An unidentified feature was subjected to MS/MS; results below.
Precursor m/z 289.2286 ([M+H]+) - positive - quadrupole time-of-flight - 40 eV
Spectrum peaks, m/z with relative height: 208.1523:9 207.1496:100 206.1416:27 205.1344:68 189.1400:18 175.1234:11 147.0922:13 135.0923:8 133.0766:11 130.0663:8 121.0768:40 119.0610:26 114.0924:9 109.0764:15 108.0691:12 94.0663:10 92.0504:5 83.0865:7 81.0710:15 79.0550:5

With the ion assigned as [M+H]+, the free molecule has mass 289.2286 - 1.0073 = 288.2213.
How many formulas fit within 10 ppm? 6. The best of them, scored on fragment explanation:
C15H29FN2O2 +0.1 ppm, 10%
C16H33O2P -1.7 ppm, 10%
C18H28N2O +4.0 ppm, 98%
C11H25FN8 +9.4 ppm, 60%
In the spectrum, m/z 114.0924 is attributed to C6H12NO+ from C18H28N2O, which C11H25FN8 cannot reproduce.
Chosen: C18H28N2O. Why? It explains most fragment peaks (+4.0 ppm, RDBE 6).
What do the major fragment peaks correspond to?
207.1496 C12H19N2O+, loss of C6H10
205.1344 C12H17N2O+, loss of C6H12
189.1400 C12H17N2+, loss of C6H12O
175.1234 C11H15N2+, loss of C7H14O
147.0922 C9H11N2+, loss of C9H18O
121.0768 C7H9N2+, loss of C11H20O
119.0610 C7H7N2+, loss of C11H22O
108.0691 C6H8N2+, loss of C12H21O
81.0710 C6H9+, loss of C12H20N2O
Fragment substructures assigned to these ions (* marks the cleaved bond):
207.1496 *Nc1ccccc1N1CCC(CO)CC1
205.1344 *Nc1ccccc1N1CCC(CO)CC1
175.1234 *Nc1ccccc1N1CCC(*)CC1
81.0710 *C(C)C1CCC1
Identification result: (1-{2-[(1-cyclobutylethyl)amino]phenyl}piperidin-4-yl)methanol (C18H28N2O) with SMILES C1CCC1C(C)Nc1ccccc1N1CCC(CO)CC1.
